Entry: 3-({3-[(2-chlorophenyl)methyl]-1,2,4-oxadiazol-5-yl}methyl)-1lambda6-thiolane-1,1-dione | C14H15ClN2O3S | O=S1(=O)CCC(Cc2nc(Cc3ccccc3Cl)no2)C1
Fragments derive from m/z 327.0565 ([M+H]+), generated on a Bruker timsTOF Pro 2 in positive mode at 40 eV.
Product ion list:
125.016 / 999
132.068 / 243
167.037 / 92
133.032 / 78
89.039 / 46
99.000 / 26
CCS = 165.9
